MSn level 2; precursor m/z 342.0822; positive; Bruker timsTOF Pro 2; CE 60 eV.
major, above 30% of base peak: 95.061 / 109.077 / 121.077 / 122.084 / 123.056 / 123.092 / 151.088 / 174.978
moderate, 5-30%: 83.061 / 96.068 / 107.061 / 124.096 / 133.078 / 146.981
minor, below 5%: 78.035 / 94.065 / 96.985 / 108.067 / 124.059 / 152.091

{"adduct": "[M+H]+", "neutral_mass": "341.0743", "precursor_ion": "C15H15ClF2N3O2+", "formula": "C15H14ClF2N3O2", "smiles": "Cc1c[nH]c(C2(NC(=O)c3cc(F)c(Cl)cc3F)CCOC2)n1", "name": "4-chloro-2,5-difluoro-N-[3-(4-methyl-1H-imidazol-2-yl)oxolan-3-yl]benzamide"}
